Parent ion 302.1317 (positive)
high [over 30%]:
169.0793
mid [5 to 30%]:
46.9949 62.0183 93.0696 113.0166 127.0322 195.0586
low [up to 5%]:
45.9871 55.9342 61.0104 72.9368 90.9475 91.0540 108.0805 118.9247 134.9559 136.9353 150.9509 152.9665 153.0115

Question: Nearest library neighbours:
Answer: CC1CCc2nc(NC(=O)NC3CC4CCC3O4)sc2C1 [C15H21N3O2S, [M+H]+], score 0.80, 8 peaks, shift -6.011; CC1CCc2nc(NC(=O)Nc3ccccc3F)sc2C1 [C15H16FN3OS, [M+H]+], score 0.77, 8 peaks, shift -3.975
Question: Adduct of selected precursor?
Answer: [M+H]+
Question: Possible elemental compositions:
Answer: C16H19N3OS (-1.5 ppm), C11H22F2NO4P (-3.4 ppm), C18H20ClNO (+3.6 ppm), C12H22ClF2NO3 (-4.0 ppm), C17H20NO2P (+4.2 ppm); 15 CHNOPSFCl formulas within 5 ppm
Question: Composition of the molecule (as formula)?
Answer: C16H19N3OS
Question: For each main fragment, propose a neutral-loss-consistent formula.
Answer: 195.0586 C9H11N2OS+; 169.0793 C8H13N2S+; 127.0322 C5H7N2S+; 113.0166 C4H5N2S+; 93.0696 C7H9+
Question: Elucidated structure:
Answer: c12sc(NC(=O)Nc3ccc(C)cc3)nc1CCC(C)C2
Question: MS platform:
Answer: Orbitrap ID-X
Question: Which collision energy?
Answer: 60% (normalized)
